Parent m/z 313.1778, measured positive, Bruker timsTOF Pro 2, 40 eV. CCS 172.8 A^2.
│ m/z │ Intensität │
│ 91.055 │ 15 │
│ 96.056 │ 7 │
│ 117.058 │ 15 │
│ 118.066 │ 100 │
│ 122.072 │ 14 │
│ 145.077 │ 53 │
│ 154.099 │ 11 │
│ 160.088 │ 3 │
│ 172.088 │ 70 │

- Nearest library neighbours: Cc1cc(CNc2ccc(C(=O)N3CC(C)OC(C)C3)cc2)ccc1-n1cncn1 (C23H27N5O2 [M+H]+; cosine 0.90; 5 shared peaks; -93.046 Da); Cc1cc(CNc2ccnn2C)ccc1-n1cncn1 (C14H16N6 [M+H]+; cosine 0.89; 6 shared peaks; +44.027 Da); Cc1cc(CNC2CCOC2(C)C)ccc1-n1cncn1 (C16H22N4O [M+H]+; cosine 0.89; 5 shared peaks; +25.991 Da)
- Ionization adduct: [M+H]+
- Provide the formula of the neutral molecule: C16H20N6O
- Fragment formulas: 172.088 C10H10N3+, 118.066 C8H8N+, 91.055 C7H7+
- What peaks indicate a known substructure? 91.055 = benzyl/tropylium
- Structure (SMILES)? c1cc(-n2cncn2)c(C)cc1CNc1ccn(CCOC)n1
